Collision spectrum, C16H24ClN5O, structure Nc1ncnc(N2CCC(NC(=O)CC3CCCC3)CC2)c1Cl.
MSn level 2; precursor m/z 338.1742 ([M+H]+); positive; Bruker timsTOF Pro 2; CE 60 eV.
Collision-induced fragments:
mass/charge	83.0861	100.9908	145.0285	147.0672	156.0331	157.0284	183.0447	211.0752
Int.	4	6	3	5	2	100	11	3
ion	C6H11+	-	C4H6ClN4+	C7H7N4+	C6H7ClN3+	C5H6ClN4+	C7H8ClN4+	C9H12ClN4+
CCS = 181.3
